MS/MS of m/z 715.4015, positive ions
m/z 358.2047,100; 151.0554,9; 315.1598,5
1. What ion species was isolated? [2M+H]+
2. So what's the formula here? C19H24FN5O
3. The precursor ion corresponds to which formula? C38H49F2N10O2+
4. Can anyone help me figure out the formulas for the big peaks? 151.0554 C9H8FO+
5. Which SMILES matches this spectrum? CCc1ccc(F)cc1C(=O)N1CC2(CN(C)CC2c2nnc(C)[nH]2)C1
6. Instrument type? Bruker timsTOF Pro 2
7. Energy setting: stepped 20/40/60 eV
8. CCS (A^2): 260.3
